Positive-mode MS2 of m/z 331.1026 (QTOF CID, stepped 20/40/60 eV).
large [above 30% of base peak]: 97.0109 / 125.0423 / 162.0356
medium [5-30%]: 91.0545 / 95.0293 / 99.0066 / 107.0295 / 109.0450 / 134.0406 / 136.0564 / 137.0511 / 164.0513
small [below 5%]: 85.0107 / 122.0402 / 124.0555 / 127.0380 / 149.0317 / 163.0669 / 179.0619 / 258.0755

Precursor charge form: [M+H]+. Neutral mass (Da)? 330.0951. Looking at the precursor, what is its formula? C16H16FN4OS+. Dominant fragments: 125.0423 C7H9S+; 109.0450 C7H6F+; 97.0109 C5H5S+. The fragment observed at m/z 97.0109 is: C5H5S+. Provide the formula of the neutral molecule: C16H15FN4OS. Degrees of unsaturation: 11. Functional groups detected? amide, benzene ring, thiophene, aryl fluoride. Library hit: 1-(4-fluorophenyl)-N-[2-(thiophen-3-yl)propyl]-1H-1,2,3-triazole-4-carboxamide. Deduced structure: CC(CNC(=O)c1cn(-c2ccc(F)cc2)nn1)c1ccsc1.
